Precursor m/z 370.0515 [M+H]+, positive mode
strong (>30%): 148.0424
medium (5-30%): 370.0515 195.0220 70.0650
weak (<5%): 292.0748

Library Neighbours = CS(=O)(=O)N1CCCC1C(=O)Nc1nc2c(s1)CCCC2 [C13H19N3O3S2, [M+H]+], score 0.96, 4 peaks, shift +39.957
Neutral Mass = 369.0453
Formula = C14H15N3O5S2
Fragments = 195.0220 C8H7N2O2S+, 148.0424 C5H10NO2S+, 70.0650 C4H8N+
Smiles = CS(=O)(=O)N1CCCC1C(=O)Nc1nc2cc3c(cc2s1)OCO3
Instrument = Orbitrap ID-X
Collision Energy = NCE 30%
